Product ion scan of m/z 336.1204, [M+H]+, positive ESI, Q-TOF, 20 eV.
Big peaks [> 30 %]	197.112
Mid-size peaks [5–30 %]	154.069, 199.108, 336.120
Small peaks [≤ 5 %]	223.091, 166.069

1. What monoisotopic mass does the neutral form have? 335.1126
2. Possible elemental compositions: C10H20F3N3O4S (+1.4 ppm), C16H21N3OS2 (+1.5 ppm), C10H21ClF3N5S (-8.1 ppm); 66 CHNOPSFCl formulas within 10 ppm
3. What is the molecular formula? C16H21N3OS2
4. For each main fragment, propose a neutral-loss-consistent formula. 223.091 C11H15N2OS+, 197.112 C10H17N2S+, 166.069 C9H12NS+, 154.069 C8H12NS+
5. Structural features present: urea, thiophene, thiazole
6. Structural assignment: c1scc(C)c1NC(=O)N(C)CC1CCCc2sc(C)nc21
7. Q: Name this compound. 3-methyl-3-[(2-methyl-4,5,6,7-tetrahydro-1,3-benzothiazol-4-yl)methyl]-1-(4-methylthiophen-3-yl)urea
